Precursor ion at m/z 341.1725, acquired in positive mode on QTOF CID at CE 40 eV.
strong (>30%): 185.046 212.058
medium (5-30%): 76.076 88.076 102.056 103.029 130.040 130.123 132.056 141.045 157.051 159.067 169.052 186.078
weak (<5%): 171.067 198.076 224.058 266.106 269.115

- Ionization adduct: [M+H]+
- Which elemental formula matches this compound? C17H20N6O2
- Which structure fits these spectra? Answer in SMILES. N#Cc1cccnc1-n1cc(NC(=O)N(CCCO)C2CCC2)cn1
